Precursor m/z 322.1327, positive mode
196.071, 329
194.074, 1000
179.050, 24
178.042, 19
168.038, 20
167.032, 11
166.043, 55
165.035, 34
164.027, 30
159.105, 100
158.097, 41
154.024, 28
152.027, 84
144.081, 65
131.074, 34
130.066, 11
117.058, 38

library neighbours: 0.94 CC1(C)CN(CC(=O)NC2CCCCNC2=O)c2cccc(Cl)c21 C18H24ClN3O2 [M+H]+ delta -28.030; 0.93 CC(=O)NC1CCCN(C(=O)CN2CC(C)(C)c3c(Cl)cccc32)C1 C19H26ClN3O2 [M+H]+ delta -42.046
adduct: [M+H]+
formula: C16H20ClN3O2
fragments: 194.074 C11H13ClN+; 166.043 C9H9ClN+; 159.105 C11H13N+; 152.027 C8H7ClN+; 144.081 C10H10N+
rdbe: 8
smiles: CC1(C)CN(CC(=O)N2CCNC(=O)C2)c2cccc(Cl)c21
instrument: Bruker timsTOF Pro 2
collision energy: 40 eV
ccs: 177.8
